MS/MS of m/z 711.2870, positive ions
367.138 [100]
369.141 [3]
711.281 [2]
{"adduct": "[2M+Na]+", "formula": "C17H20N4O4", "fragments": "367.138 C17H20N4NaO4+", "instrument": "Bruker timsTOF Pro 2", "collision_energy": "20 eV", "ccs": "258.4"}
